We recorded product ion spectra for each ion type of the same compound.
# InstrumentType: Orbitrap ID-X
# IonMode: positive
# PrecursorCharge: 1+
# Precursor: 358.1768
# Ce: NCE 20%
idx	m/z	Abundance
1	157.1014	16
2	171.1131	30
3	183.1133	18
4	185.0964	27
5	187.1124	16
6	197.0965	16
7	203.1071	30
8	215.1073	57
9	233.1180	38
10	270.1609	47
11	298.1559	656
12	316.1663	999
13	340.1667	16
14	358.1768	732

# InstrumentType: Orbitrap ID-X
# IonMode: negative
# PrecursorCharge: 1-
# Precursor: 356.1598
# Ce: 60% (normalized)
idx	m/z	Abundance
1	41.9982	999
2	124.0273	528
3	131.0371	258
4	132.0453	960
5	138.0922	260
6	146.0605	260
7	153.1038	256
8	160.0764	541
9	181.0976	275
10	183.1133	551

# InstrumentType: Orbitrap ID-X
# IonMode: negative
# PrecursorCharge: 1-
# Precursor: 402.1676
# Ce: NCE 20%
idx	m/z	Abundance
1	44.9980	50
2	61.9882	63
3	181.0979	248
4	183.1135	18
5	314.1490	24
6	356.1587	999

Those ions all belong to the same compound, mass 357.1695 from 358.1768 as [M+H]+, 357.1671 from 356.1598 as [M-H]-, 357.1694 from 402.1676 as [M+HCOO]-.
Formula	C19H23N3O4
Fragments	from the [M+HCOO]- precursor, 181.0979 C9H13N2O2-
Class	Indoles and derivatives / Pyrroloindoles
Smiles	CC(=O)N1c2ccccc2C2(O)CC3C(=O)NC(CC(C)C)C(=O)N3C12
Name	Protubonine A
